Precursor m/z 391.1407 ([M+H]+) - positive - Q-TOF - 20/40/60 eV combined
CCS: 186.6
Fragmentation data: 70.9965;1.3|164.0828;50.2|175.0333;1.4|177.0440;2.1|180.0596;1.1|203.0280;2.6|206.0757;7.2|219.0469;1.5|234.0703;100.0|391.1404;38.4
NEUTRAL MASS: 390.1326
FORMULA: C19H20F2N4OS
RDBE: 11
GROUPS: tertiary amine; benzene ring; thiazole; aryl fluoride
SMILES: Cc1nn(C)c(=O)c(-c2nc(CN(C)Cc3c(F)cccc3F)cs2)c1C
